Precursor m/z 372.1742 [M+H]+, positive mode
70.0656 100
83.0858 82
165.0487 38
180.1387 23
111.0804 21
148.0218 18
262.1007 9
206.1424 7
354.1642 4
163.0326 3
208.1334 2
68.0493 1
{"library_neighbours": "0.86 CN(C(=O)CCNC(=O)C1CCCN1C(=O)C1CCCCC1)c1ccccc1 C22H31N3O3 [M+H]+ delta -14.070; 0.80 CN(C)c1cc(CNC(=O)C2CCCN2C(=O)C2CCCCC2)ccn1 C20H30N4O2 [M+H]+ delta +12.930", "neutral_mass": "371.1667", "formula": "C20H25N3O2S", "fragments": "262.1007 C13H16N3OS+, 206.1424 C12H18N2O+, 180.1387 C11H18NO+, 165.0487 C8H9N2S+, 148.0218 C8H6NS+, 111.0804 C7H11O+, 83.0858 C6H11+, 70.0656 C4H8N+", "groups": "amide, benzene ring, pyrrolidine, thiazole", "smiles": "C1CCCC(C(=O)N2CCCC2C(=O)NCc2nc3ccccc3s2)C1", "name": "N-[(1,3-benzothiazol-2-yl)methyl]-1-cyclohexanecarbonylpyrrolidine-2-carboxamide", "instrument": "Bruker timsTOF Pro 2", "collision_energy": "40 eV", "ccs": "186.6"}
